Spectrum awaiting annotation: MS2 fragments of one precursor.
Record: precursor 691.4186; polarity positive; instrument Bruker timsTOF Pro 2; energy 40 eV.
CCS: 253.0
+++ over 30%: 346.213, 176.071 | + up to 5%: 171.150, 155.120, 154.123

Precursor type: [2M+H]+. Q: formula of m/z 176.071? C10H10NO2+. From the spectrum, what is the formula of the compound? C19H27N3O3. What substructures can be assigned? amide, lactam, primary amine, benzene ring. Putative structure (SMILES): CC(NC(=O)CC1(CN)CCCCC1)c1ccc2c(c1)NC(=O)CO2.
